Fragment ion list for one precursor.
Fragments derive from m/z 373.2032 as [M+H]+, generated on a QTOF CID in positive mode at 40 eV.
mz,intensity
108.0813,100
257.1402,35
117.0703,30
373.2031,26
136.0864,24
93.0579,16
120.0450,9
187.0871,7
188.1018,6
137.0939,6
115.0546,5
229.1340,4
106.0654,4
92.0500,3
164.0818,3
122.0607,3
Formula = C23H24N4O
Groups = amide, benzene ring
Smiles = Cn1nnc2c1CC(C(=O)N(c1ccccc1)C1Cc3ccccc3C1)CC2
